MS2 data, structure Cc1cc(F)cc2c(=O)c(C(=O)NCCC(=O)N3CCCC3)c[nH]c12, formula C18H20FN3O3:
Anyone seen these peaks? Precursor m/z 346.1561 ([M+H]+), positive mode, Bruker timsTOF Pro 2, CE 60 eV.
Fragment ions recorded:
<pre>
72.081[36] = C4H10N+
98.061[59] = C5H8NO+
101.039[63]
117.058[48]
121.045[30]
126.092[91] = C7H12NO+
128.051[21]
148.056[317] = C9H7FN+
160.056[105] = C10H7FN+
176.051[218] = C10H7FNO+
203.062[23] = C11H8FN2O+
204.046[1000] = C11H7FNO2+
</pre>
